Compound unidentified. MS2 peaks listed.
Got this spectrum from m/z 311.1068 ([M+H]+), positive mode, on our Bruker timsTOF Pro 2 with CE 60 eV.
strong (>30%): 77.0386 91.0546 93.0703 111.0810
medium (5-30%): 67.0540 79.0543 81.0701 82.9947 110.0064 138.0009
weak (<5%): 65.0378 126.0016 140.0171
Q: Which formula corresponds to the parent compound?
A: C14H18N2O4S
Q: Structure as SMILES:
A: Cc1sc(CNC(=O)C2OCC3CCCC32)nc1C(=O)O
